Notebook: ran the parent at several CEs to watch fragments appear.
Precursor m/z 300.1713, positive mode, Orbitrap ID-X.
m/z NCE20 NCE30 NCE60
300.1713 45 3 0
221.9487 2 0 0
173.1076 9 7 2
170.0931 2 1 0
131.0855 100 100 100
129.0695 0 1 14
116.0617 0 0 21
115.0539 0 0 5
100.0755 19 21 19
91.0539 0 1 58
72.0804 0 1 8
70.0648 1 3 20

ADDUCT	[M+H]+
FRAGMENTS	131.0855 C10H11+; 129.0695 C10H9+; 116.0617 C9H8+; 100.0755 C5H10NO+; 91.0539 C7H7+; 70.0648 C4H8N+
FORMULA	C17H21N3O2
SMILES	CN1CCOC(c2nc(Cc3ccc4c(c3)CCC4)no2)C1
